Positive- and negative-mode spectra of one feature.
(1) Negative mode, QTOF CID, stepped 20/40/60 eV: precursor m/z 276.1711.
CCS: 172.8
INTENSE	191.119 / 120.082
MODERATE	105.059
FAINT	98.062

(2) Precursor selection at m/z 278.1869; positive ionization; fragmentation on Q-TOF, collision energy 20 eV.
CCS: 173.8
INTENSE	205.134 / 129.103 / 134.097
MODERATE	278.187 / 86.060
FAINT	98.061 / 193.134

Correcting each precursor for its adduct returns 277.1784 from 276.1711 as [M-H]-, 277.1796 from 278.1869 as [M+H]+.
FORMULA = C15H23N3O2
FRAGMENTS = from the [M+H]+ precursor, 205.134 C12H17N2O+; 134.097 C9H12N+; 129.103 C6H13N2O+; 86.060 C4H8NO+
SMILES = CCc1cccc(NC(=O)CN(C)CCC(=O)NC)c1
NAME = 3-({[(3-ethylphenyl)carbamoyl]methyl}(methyl)amino)-N-methylpropanamide
